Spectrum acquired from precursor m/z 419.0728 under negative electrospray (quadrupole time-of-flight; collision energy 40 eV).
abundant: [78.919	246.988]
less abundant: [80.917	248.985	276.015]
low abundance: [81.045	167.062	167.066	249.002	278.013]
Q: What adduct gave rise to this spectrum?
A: [M-H]-
Q: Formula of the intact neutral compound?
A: C18H21BrN4O3
Q: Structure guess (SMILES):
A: C(CCNC(=O)N1CCc2[nH]cnc2C1c1ccc(Br)cc1)C(=O)OC
Q: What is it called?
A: methyl 4-{[4-(4-bromophenyl)-1H,4H,5H,6H,7H-imidazo[4,5-c]pyridine-5-carbonyl]amino}butanoate
